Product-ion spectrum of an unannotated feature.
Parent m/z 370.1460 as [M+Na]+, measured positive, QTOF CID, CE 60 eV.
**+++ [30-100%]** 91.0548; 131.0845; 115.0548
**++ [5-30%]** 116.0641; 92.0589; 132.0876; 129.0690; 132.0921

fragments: 131.0845 C10H11+; 129.0690 C10H9+; 91.0548 C7H7+
diagnostic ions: 91.0548 = benzyl/tropylium
formula: C19H25NO3S
smiles: O=C(CS(=O)(=O)C1CCCc2ccccc21)NC(C1CC1)C1CC1
